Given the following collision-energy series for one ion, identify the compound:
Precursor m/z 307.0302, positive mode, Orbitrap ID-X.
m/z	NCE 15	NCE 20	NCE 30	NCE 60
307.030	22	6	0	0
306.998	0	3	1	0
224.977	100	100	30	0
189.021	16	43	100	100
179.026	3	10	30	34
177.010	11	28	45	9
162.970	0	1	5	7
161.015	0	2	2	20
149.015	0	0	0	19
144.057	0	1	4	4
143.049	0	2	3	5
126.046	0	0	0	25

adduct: [M+H]+
fragments: 224.977 C10H6ClO2S+; 161.015 C10H6Cl+; 126.046 C10H6+
formula: C14H11ClN2O2S
smiles: Cc1ccn(S(=O)(=O)c2ccc(Cl)c3ccccc23)n1
